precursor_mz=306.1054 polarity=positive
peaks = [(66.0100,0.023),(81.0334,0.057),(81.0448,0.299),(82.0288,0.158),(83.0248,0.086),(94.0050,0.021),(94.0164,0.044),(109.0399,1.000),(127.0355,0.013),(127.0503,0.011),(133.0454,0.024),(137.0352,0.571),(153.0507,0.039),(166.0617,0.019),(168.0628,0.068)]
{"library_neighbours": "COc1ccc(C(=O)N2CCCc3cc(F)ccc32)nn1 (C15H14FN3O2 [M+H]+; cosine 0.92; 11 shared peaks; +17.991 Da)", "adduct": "[M+H]+", "candidate_formulas": "C15H13F2N3O2 (+1.8 ppm), C9H15N5O7 (+3.2 ppm), C12H17ClF5N (+3.8 ppm), C10H13F6N3O (+6.0 ppm); 45 CHNOPSFCl formulas within 10 ppm", "formula": "C15H13F2N3O2", "fragments": "168.0628 C9H8F2N+, 153.0507 C9H7F2+, 137.0352 C6H5N2O2+, 109.0399 C5H5N2O+, 94.0164 C4H2N2O+, 82.0288 C4H4NO+, 81.0448 C4H5N2+", "groups": "amide, methoxy, benzene ring, aryl fluoride", "smiles": "COc1ccc(C(=O)N2CCc3c(F)ccc(F)c3C2)nn1", "name": "5,8-difluoro-2-(6-methoxypyridazine-3-carbonyl)-1,2,3,4-tetrahydroisoquinoline", "instrument": "Bruker timsTOF Pro 2", "collision_energy": "40 eV", "ccs": "166.3"}
